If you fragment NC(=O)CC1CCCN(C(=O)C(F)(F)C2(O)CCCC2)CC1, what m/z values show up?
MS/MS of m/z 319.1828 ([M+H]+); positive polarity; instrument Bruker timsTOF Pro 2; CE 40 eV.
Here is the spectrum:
intense (30-100%) at m/z 125.040 [C7H6FO+]; 140.107 [C8H14NO+].
moderate (5-30%) at m/z 77.039 [C6H5+]; 95.086 [C7H11+]; 96.081 [C6H10N+]; 97.045 [C6H6F+]; 117.051 [C6H7F2+]; 123.081 [C8H11O+].
faint (0-5%) at m/z 79.055; 95.030 [C3H5F2O+]; 105.034 [C7H5O+]; 139.123 [C8H15N2+]; 154.067; 220.114 [C13H15FNO+]; 240.120 [C13H16F2NO+]; 264.139 [C15H19FNO2+].
Ion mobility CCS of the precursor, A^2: 167.2
